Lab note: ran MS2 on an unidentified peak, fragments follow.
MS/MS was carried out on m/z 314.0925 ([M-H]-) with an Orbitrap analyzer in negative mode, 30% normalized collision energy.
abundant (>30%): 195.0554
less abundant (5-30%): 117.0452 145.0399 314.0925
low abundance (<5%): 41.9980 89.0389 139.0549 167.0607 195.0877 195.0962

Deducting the [M-H]- adduct from the precursor gives 314.0925 + 1.0073 = 315.0998 Da.
5 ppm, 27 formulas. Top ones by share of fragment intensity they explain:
C12H10FN9O +1.7 ppm, 98%
C9H11F2N9O2 -1.9 ppm, 99%
C19H13N3O2 -3.2 ppm, 98%
C10H15FN7O2P -3.5 ppm, 99%
Rather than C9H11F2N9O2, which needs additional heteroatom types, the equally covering C19H13N3O2 is selected (-3.2 ppm, RDBE 15).
The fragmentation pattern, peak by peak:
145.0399 C8H5N2O-, loss of C11H7NO
117.0452 C7H5N2-, loss of C12H7NO2
Suggested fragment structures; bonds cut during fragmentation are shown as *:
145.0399 *c1nnc(-c2ccccc2)o1
The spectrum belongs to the C19H13N3O2 compound O=C(Nc1nnc(-c2ccccc2)o1)c1ccc2ccccc2c1.
